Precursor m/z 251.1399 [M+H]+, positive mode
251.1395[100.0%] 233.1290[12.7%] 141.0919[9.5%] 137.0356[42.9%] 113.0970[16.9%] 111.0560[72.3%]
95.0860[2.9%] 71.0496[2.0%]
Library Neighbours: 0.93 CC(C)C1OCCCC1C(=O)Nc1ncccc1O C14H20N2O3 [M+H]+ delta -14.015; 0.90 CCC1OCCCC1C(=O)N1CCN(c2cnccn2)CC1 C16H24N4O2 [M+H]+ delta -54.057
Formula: C13H18N2O3
Precursor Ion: C13H19N2O3+
Rdbe: 6
Smiles: CCC1OCCCC1C(=O)Nc1ncccc1O
Instrument: Bruker timsTOF Pro 2
Collision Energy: 20 eV
